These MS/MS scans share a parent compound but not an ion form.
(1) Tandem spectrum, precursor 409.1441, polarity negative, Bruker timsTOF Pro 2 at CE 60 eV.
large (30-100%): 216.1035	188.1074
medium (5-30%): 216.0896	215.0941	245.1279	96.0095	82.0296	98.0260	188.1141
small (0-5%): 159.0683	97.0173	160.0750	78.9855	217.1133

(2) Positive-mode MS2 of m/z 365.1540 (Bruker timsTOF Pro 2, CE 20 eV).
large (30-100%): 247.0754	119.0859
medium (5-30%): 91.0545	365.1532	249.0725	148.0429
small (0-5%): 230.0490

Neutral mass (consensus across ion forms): 364.1459 from 409.1441 as [M+HCOO]-, 364.1467 from 365.1540 as [M+H]+
formula: C18H24N2O4S
fragments: from the [M+HCOO]- precursor, 245.1279 C14H17N2O2-; 216.1035 C13H14NO2-; 188.1074 C12H14NO-; 96.0095 C4H2NO2-; 82.0296 C4H4NO-
smiles: CCC(NC(=O)C1CC(=O)N(C2CCS(=O)(=O)C2)C1)c1ccccc1
